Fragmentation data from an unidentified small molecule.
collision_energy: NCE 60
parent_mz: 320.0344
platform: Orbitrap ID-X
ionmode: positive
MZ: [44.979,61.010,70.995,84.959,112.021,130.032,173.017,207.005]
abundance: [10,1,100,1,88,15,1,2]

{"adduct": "[M+H]+", "precursor_ion": "C14H14N3S3+", "formula": "C14H13N3S3", "smiles": "Cc1nc(CSc2ncnc3sc4c(c23)CCC4)cs1"}
